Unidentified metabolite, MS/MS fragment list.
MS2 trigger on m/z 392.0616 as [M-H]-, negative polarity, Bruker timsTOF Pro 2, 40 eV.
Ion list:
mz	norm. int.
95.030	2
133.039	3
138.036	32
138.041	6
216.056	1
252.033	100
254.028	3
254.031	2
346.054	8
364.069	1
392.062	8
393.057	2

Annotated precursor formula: C21H12ClFN3O2-
Write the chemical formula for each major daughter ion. 346.054 C20H10ClFN3-; 252.033 C14H7ClN3-; 138.036 C7H5FNO-
What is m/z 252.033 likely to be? C14H7ClN3-
Top-ranked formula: C21H13ClFN3O2
In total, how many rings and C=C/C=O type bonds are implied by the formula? 16
Contained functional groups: amide, benzene ring, aryl fluoride, aryl chloride
Tentative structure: O=C(Nc1ccc(Cl)cc1-c1nc2ccccc2nc1O)c1cccc(F)c1
Assigned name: N-[4-chloro-2-(3-hydroxyquinoxalin-2-yl)phenyl]-3-fluorobenzamide
